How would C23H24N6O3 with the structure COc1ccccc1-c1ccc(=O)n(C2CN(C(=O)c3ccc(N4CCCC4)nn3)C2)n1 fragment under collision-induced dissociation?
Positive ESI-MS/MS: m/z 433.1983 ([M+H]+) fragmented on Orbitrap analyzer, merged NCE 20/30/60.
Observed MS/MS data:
# 30-100%
231.1239 [C12H15N4O+] 314.0416
# 5-30%
148.0752 194.0921 203.1289 [C11H15N4+] 433.1978 [C23H25N6O3+]
